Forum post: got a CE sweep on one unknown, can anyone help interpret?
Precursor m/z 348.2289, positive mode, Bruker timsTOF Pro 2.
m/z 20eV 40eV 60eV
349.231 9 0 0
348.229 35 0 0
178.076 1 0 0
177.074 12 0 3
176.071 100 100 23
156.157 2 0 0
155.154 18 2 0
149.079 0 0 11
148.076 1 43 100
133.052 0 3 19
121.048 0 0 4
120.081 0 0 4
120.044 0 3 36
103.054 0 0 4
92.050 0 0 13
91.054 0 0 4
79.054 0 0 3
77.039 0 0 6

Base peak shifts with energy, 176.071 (C10H10NO2+) first, then 148.076 (C9H10NO+) at the top of the ramp.
1. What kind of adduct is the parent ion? [M+H]+
2. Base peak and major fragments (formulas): 176.071 C10H10NO2+, 155.154 C9H19N2+, 148.076 C9H10NO+, 133.052 C8H7NO+, 120.044 C7H6NO+, 92.050 C6H6N+
3. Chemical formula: C19H29N3O3
4. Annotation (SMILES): CC1CN(CC(C)(C)O)CCN1C(=O)c1ccc2c(c1)N(C)CCO2
